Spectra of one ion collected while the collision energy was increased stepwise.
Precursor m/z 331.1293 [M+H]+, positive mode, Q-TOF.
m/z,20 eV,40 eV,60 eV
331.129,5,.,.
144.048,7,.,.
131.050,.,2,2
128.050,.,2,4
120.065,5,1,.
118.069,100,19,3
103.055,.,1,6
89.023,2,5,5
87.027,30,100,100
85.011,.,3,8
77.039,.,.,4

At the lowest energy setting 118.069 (C5H12NS+) is the base peak; at the highest, 87.027 (C4H7S+) is.
{"fragments": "118.069 C5H12NS+; 87.027 C4H7S+", "formula": "C15H20F2N2O2S", "smiles": "CN(C(=O)NCCc1ccccc1OC(F)F)C1CCSC1"}
